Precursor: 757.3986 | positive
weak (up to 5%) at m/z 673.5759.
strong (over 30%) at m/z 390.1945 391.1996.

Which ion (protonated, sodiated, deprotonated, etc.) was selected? [2M+Na]+. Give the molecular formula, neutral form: C22H26FN3O. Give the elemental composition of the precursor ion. C44H52F2N6NaO2+. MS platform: Bruker timsTOF Pro 2. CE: 40 eV. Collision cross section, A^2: 264.9.
